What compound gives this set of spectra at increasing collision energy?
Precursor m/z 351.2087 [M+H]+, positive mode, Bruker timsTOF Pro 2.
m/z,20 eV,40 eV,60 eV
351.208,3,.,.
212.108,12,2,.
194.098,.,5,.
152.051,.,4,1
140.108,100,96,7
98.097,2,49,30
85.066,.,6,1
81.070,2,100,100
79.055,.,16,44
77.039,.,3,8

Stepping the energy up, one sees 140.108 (C8H14NO+) lose its lead to 81.070 (C6H9+).
fragments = 212.108 C11H15FNO2+; 140.108 C8H14NO+; 98.097 C6H12N+; 81.070 C6H9+; 79.055 C6H7+
formula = C19H27FN2O3
smiles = CC(=O)NC1CCC(Nc2cc(F)ccc2OCC2CCCO2)CC1
name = N-[4-({5-fluoro-2-[(oxolan-2-yl)methoxy]phenyl}amino)cyclohexyl]acetamide
